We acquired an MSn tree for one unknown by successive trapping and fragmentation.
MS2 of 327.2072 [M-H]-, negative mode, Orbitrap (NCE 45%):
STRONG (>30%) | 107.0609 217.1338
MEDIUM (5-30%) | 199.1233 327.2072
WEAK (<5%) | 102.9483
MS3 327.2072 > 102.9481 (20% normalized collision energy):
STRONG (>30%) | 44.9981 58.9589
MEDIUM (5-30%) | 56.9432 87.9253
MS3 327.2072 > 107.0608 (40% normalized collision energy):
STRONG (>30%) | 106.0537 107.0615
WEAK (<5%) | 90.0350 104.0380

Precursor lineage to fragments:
C20H27N2O2- -(C14H20O2)-> C6H7N2-
FORMULA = C20H28N2O2
SMILES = O=C(Nc1ccccc1NC(=O)C1CCCCC1)C1CCCCC1
